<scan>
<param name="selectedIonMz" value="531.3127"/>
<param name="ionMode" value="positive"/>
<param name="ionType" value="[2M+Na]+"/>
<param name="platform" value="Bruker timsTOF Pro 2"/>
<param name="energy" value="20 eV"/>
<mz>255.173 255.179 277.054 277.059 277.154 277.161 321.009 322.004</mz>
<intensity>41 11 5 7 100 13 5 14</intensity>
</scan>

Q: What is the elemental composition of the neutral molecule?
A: C13H22N2O3
Q: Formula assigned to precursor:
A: C26H44N4NaO6+
